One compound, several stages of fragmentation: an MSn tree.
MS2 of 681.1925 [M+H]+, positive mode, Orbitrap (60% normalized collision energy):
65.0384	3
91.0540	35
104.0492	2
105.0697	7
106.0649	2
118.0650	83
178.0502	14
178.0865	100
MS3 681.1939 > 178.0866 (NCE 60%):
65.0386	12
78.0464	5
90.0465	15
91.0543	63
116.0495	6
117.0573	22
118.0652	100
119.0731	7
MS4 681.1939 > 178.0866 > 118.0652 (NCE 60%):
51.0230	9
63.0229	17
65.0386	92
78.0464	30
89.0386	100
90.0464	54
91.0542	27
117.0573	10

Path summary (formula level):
C34H37N2O9S2+ -(C24H25NO7S2)-> C10H12NO2+ -(C2H4O2)-> C8H8N+
What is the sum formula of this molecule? C34H36N2O9S2
SMILES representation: COC(=O)CN(c1ccc(CN(c2ccc(OCc3ccc(C)cc3)c(C(=O)OC)c2)S(=O)(=O)Cc2ccccc2)cc1)S(C)(=O)=O
Name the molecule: PTP1B-IN-2
